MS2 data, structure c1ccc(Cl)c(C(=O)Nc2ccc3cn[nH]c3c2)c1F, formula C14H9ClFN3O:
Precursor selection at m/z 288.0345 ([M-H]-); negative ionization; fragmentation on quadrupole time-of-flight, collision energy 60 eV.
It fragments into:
strong (>30%): 130.041 [C7H4N3-] 158.033 158.037 [C8H4N3O-]
medium (5-30%): 102.035 [C7H4N-] 115.030 [C7H3N2-] 115.032 130.044
Collision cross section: 164.9
